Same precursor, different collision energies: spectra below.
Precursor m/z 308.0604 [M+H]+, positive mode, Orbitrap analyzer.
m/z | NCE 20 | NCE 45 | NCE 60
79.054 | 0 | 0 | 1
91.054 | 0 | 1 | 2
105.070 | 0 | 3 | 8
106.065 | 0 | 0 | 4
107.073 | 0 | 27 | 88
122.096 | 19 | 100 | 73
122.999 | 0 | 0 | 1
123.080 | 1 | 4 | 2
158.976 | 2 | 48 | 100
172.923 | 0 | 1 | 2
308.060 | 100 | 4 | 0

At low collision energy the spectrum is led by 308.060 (C16H16Cl2NO+); at high energy, 158.976 (C7H5Cl2+) takes over.
Q: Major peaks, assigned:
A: 158.976 C7H5Cl2+; 122.096 C8H12N+; 107.073 C7H9N+
Q: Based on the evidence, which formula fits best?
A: C16H15Cl2NO
Q: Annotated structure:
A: Cc1ccc(C)c(NC(=O)Cc2c(Cl)cccc2Cl)c1
